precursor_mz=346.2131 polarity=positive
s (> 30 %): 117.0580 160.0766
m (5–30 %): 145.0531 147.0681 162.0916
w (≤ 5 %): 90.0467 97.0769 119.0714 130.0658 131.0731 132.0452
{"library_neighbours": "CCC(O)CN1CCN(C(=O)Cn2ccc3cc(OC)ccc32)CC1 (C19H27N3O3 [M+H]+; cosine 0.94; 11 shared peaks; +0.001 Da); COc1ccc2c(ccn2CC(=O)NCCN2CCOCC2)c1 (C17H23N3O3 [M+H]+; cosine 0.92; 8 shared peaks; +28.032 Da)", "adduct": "[M+H]+", "formula": "C19H27N3O3", "smiles": "COc1ccc2c(ccn2CC(=O)N2CCN(CC(C)(C)O)CC2)c1", "instrument": "Bruker timsTOF Pro 2", "collision_energy": "60 eV", "ccs": "179.3"}
